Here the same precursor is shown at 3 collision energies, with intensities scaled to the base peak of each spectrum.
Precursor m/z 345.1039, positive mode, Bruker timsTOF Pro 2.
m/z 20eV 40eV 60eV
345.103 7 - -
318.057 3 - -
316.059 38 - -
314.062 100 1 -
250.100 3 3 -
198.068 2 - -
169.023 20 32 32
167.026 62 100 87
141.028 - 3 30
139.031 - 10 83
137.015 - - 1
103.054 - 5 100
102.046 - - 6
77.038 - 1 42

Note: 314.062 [C14H17ClNO3S+] is the top peak at low CE, replaced by 103.054 [C8H7+] once the energy is high.
How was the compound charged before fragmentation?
[M+H]+
Identify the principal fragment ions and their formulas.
314.062 C14H17ClNO3S+, 167.026 C9H8ClO+, 139.031 C8H8Cl+, 103.054 C8H7+, 77.038 C6H5+
Elemental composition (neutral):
C15H21ClN2O3S
Write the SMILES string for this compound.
c1(C)cc(Cl)c(C(=O)N2CCCC2CS(=O)(=O)NC)cc1C
